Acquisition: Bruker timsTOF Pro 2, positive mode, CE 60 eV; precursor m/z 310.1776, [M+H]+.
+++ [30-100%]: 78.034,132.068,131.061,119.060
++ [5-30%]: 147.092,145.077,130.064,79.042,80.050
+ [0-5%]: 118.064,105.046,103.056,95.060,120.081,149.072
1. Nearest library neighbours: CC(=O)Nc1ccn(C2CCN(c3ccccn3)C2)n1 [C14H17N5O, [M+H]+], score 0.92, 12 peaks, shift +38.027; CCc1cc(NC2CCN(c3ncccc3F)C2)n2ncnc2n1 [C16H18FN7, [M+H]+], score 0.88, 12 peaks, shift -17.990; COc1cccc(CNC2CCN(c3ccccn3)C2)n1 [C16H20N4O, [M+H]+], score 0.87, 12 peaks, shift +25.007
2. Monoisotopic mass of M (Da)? 309.1702
3. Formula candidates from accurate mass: C16H19N7 (+0.4 ppm), C15H24ClN5 (-5.5 ppm), C9H24N7O3P (+8.1 ppm); 21 CHNOPSFCl formulas within 10 ppm
4. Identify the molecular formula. C16H19N7
5. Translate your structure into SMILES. CCc1cc(NC2CCN(c3ccccn3)C2)n2ncnc2n1
